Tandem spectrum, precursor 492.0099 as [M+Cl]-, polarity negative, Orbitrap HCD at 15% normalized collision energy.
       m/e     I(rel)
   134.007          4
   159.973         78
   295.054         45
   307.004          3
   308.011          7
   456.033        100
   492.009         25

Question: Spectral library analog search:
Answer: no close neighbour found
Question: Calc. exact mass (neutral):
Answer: 457.0419
Question: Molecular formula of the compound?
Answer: C22H17Cl2N3O2S
Question: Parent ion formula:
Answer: C22H17Cl3N3O2S-
Question: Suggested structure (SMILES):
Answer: c12ccccc1nc(COc1ccc(NC(=O)Nc3ccc(Cl)c(Cl)c3)c(C)c1)s2
Question: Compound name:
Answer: diflapolin
